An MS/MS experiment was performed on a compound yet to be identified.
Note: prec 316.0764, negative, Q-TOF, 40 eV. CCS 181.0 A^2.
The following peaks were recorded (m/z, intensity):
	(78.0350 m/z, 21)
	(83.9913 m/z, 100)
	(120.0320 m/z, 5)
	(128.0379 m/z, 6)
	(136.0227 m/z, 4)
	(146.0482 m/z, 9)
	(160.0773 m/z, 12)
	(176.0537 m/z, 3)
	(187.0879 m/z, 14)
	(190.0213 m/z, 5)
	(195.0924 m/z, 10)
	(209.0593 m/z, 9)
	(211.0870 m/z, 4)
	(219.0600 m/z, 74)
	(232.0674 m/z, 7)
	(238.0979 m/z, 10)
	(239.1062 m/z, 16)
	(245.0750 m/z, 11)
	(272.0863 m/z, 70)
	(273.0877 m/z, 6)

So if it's [M-H]-, the molecule itself is 316.0764 + 1.0073 = 317.0837 Da.
Got 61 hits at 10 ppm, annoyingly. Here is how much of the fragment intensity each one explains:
C7H17ClFN7O2S -0.1 ppm, 95%
C15H15N3O3S +0.8 ppm, 99%
C8H21ClN5O2PS -1.7 ppm, 94%
C12H16FN3O4S -2.8 ppm, 92%
C9H16N7O2PS +4.1 ppm, 99%
Parsimony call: C15H15N3O3S (+0.8 ppm, RDBE 10) beats C9H16N7O2PS, which covers the fragments equally but needs more heteroatom kinds.
Product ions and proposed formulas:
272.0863 C14H14N3OS-, loss of carbon dioxide (CO2)
187.0879 C11H11N2O-, loss of C4H3NO2S
146.0482 C8H6N2O-, loss of C7H8NO2S
83.9913 C3H2NS-, loss of C12H12N2O3
78.0350 C5H4N-, loss of C10H10N2O3S
The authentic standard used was 6-{[1-(1,3-thiazol-2-yl)cyclopentyl]carbamoyl}pyridine-2-carboxylic acid, C15H15N3O3S, SMILES O=C(O)c1cccc(C(=O)NC2(c3nccs3)CCCC2)n1.
